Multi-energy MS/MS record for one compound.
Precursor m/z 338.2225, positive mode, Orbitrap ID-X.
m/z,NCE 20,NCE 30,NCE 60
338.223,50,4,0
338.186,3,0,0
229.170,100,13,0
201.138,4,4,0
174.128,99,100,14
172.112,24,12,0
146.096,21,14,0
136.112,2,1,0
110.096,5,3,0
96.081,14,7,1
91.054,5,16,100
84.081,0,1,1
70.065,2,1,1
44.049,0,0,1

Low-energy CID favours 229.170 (C15H21N2+), whereas high-energy CID favours 91.054 (C7H7+).
Question: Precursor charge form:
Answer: [M+H]+
Question: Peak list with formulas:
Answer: 229.170 C15H21N2+; 174.128 C12H16N+; 172.112 C12H14N+; 146.096 C10H12N+; 96.081 C6H10N+; 91.054 C7H7+
Question: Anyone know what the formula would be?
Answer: C21H27N3O
Question: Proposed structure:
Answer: C(c1ccccc1)N1CCC(N2CC(Oc3ccnc(C)c3)C2)CC1
